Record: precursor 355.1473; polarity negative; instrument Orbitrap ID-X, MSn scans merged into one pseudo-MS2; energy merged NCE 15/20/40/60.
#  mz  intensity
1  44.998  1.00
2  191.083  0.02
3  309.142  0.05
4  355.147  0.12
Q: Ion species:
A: [M+HCOO]-
Q: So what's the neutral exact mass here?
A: 310.1493
Q: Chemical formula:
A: C16H20F2N2O2
Q: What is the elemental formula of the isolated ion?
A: C17H21F2N2O4-
Q: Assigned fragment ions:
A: 309.142 C16H19F2N2O2-
Q: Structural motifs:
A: urea; benzene ring
Q: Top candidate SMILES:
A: C1(NC(=O)NCc2ccc3c(c2)COC3)CCC(F)(F)CC1
